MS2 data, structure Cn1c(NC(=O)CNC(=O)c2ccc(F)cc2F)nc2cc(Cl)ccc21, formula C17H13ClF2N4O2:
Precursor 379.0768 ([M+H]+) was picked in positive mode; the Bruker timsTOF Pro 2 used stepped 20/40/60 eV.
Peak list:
#m/z	Intensität	Zuordnung
113.020	4	C6H3F2+
141.016	49	C7H3F2O+
146.072	2	C8H8N3+
147.080	8
167.025	10
170.042	3	C8H6F2NO+
182.049	100
194.048	6	C9H9ClN3+
379.077	27	C17H14ClF2N4O2+
